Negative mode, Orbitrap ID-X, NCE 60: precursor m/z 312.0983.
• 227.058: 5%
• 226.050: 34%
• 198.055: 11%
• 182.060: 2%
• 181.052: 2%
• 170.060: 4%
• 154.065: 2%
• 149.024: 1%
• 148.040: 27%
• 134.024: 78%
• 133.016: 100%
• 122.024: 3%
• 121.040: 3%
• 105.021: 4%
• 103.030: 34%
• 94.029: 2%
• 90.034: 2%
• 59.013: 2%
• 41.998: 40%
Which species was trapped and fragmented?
[M-H]-
Theoretical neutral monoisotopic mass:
313.1063
Formula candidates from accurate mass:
C10H16N7O3P (+1.1 ppm), C14H17F2N3OS (-1.5 ppm), C11H24ClN3OS2 (+2.1 ppm), C16H15N3O4 (-2.2 ppm); 22 CHNOPSFCl formulas within 5 ppm
Which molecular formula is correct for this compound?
C16H15N3O4
Assigned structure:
COc1cc(C=NNC(=O)c2ccncc2)ccc1OC(C)=O
